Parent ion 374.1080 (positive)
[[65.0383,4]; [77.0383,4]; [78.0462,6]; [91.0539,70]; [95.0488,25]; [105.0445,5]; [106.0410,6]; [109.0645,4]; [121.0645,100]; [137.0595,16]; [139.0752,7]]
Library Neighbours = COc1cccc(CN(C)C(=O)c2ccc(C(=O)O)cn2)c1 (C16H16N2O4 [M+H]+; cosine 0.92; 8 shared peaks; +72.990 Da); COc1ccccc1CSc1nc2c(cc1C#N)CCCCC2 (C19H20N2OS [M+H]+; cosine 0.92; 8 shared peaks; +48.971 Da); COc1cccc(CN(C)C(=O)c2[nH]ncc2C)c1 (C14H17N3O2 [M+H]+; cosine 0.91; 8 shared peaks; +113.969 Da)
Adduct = [M+H]+
Formula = C16H23NO5S2
Smiles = COc1ccc(S(=O)(=O)N2CCCC3(CCS(=O)(=O)C3)C2)c(C)c1
Instrument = Orbitrap ID-X
Collision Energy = NCE 60%
